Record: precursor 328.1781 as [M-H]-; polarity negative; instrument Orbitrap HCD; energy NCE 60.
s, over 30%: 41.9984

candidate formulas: C17H23N5O2 (+0.6 ppm), C11H29Cl2N7 (-2.3 ppm), C15H28N3O3P (-4.4 ppm), C12H23F4N5O (+4.6 ppm), C16H27NO6 (+4.7 ppm); 14 CHNOPSFCl formulas within 5 ppm
formula: C17H23N5O2
fragments: 41.9984 CNO-
smiles: Cc1c(C2OCCC2NC(=O)c2ccnc(N(C)C)c2)cnn1C
